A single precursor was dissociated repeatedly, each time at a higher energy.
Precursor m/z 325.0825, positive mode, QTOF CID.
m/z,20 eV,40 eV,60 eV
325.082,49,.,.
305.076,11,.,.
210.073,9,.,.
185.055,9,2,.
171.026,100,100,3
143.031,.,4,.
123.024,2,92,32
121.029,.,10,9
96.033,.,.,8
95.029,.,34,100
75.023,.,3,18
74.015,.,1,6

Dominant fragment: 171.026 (C8H5F2O2+) at low energy, 95.029 (C6H4F+) at high energy.
Precursor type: [M+H]+. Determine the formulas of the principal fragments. 305.076 C15H14FN2O2S+; 171.026 C8H5F2O2+; 123.024 C7H4FO+; 121.029 C7H5O2+; 95.029 C6H4F+; 75.023 C6H3+. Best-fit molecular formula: C15H14F2N2O2S. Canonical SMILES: Cc1csc(N(C(=O)c2ccccc2OC(F)F)C2CC2)n1.
